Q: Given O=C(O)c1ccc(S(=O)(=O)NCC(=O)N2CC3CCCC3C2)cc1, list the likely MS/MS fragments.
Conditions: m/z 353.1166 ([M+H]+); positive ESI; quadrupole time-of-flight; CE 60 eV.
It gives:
67.0558 [5] 75.0235 [4] 77.0390 [5] 93.0342 [18]
93.0707 [8] 95.0862 [61] 103.0183 [8] 110.0970 [15]
112.1126 [45] 121.0293 [100] 139.1236 [5] 149.0356 [24]
